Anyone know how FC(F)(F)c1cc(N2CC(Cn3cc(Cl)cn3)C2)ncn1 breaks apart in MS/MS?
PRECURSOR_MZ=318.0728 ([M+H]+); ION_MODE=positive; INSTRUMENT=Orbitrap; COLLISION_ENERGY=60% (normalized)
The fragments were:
53.0384[24] = C4H5+
102.0148[107]
115.0056[145] = C4H4ClN2+
119.0603[42] = C7H7N2+
120.0681[27]
128.0290[23]
141.0215[45] = C6H6ClN2+
155.0371[101] = C7H8ClN2+
169.0573[32] = C8H7F2N2+
174.0476[110]
176.0432[1000] = C6H5F3N3+
181.0449[32] = C8H5F2N3+
196.0684[53] = C9H8F2N3+
216.0748[267] = C9H9F3N3+
